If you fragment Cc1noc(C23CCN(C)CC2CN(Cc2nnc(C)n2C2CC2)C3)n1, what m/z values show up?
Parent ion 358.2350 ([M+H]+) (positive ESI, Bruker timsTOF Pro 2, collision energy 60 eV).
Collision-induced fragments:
# high (>30%)
94.066 [C6H8N+]; 108.081 [C7H10N+]; 122.060 [C7H8NO+]; 178.098 [C9H12N3O+]
# mid (5-30%)
83.025 [C3H3N2O+]; 93.058 [C6H7N+]; 106.066; 108.045 [C6H6NO+]; 122.096 [C8H12N+]; 123.093 [C7H11N2+]; 136.076 [C8H10NO+]; 137.072 [C7H9N2O+]; 151.087 [C8H11N2O+]; 164.119 [C9H14N3+]; 192.114 [C10H14N3O+]
Ion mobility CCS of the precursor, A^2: 188.2
